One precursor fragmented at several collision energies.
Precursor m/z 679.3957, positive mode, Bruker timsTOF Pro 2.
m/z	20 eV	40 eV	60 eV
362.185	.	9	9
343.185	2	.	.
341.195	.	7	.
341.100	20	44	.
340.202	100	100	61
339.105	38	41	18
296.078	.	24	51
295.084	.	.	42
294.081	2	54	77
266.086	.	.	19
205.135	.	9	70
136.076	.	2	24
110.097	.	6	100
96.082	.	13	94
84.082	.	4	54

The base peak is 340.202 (C20H26N3O2+) when the collision energy is low and 110.097 (C7H12N+) when it is high.
{"adduct": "[2M+H]+", "formula": "C20H25N3O2", "smiles": "CN(C(=O)c1ccccc1)C1CC2CCC(C1)N2C(=O)CCCC#N", "name": "N-[8-(4-cyanobutanoyl)-8-azabicyclo[3.2.1]octan-3-yl]-N-methylbenzamide"}
